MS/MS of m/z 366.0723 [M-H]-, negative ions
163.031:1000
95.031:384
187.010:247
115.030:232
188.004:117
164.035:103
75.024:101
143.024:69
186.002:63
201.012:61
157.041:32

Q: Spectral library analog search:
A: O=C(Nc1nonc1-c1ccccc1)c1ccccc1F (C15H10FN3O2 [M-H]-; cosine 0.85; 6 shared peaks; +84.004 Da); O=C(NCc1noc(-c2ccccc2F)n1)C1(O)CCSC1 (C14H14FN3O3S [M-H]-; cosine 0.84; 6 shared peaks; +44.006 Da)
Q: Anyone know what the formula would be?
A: C19H14FN3O2S
Q: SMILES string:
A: COc1ccc(-c2csc(NC(=O)c3ccccc3F)n2)cc1CC#N
Q: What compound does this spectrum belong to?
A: N-{4-[3-(cyanomethyl)-4-methoxyphenyl]-1,3-thiazol-2-yl}-2-fluorobenzamide
Q: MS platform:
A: Bruker timsTOF Pro 2
Q: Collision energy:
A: 60 eV
Q: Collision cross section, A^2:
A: 194.5
